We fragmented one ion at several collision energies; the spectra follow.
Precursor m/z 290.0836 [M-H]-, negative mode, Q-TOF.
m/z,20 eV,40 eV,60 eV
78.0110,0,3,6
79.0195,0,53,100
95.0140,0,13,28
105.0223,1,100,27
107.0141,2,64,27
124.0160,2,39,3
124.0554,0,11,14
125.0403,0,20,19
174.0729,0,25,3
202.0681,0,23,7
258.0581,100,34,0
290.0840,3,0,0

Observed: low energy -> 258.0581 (C14H9FNO3-) base peak; high energy -> 79.0195 (C5H3O-) base peak.
Fragments	258.0581 C14H9FNO3-, 202.0681 C12H9FNO-, 174.0729 C11H9FN-, 124.0554 C7H7FN-, 124.0160 C6H4O3-, 107.0141 C6H3O2-, 105.0223 C6H3NO-, 95.0140 C5H3O2-
Formula	C15H14FNO4
Smiles	Fc1cc(NC(=O)c2ccoc2CC(=O)OC)ccc1C
